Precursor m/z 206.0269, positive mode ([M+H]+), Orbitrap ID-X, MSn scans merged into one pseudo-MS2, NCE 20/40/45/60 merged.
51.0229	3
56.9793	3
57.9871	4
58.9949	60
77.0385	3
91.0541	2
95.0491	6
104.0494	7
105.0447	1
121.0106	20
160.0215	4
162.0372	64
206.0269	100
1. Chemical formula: C10H7NO2S
2. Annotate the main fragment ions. 162.0372 C9H8NS+; 160.0215 C9H6NS+
3. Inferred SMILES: n1cc(C(=O)O)sc1-c1ccccc1
